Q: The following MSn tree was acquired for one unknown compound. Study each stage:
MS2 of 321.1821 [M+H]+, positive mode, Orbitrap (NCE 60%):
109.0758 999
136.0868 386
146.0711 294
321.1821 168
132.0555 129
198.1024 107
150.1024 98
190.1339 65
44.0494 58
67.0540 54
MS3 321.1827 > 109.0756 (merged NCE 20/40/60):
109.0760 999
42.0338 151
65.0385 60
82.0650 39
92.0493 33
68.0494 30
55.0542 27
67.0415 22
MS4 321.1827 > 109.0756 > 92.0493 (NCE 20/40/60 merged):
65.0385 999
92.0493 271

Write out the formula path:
C18H21N6+ -(C12H12N4)-> C6H9N2+ -(H3N)-> C6H6N+
formula	C18H20N6
smiles	Cc1ncnc(N2CC3CN(c4cccc(C#N)n4)CC3C2)c1C
